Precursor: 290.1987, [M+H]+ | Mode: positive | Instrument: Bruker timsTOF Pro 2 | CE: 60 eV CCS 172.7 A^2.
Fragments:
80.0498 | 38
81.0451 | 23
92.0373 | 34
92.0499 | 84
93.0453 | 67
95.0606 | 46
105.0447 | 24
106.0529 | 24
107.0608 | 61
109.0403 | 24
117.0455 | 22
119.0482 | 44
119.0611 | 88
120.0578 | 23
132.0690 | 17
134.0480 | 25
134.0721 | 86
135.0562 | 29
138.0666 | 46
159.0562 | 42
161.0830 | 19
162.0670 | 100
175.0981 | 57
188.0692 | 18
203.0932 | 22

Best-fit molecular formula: C15H23N5O. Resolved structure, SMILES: CCC(CC)NC(=O)c1c(C)nn(C)c1-n1ccnc1C.
